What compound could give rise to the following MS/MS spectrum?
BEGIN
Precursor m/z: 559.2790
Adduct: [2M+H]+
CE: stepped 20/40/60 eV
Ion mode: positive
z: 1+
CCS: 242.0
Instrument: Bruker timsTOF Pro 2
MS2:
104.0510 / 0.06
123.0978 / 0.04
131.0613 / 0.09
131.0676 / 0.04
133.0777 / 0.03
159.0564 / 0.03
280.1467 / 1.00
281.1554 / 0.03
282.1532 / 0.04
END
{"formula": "C17H17N3O", "smiles": "Cc1ccc(C)c(NC(=O)Cc2c[nH]c3ncccc23)c1", "name": "N-(2,5-dimethylphenyl)-2-{1H-pyrrolo[2,3-b]pyridin-3-yl}acetamide"}
